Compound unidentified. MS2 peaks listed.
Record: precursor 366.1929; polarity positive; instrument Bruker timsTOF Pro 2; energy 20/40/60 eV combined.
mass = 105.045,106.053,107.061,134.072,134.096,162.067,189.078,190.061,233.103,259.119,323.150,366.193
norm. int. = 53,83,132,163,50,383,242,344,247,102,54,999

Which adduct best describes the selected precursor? [M+H]+
Give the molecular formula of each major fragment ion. 233.103 C11H13N4O2+, 190.061 C9H8N3O2+, 189.078 C9H9N4O+, 162.067 C8H8N3O+, 134.072 C7H8N3+
Peak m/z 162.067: C8H8N3O+
m/z 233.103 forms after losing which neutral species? C9H11N
What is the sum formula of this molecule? C20H23N5O2
Can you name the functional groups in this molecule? amide, aniline nitrogen, benzene ring, pyridine, piperazine, pyrazole
Structure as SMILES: c1(N2CCN(C(=O)c3cc(C)nc4c3c(=O)[nH]n4C)CC2)cccc(C)c1
